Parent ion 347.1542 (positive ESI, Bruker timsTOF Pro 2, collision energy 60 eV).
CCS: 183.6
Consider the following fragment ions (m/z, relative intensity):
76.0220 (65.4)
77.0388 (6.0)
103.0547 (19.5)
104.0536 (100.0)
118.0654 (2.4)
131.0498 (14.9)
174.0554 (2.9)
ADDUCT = [M+H]+
FORMULA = C17H22N4O2S
SMILES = CCc1noc(-c2ccc(CCNC(=O)N3CCSCC3)cc2)n1
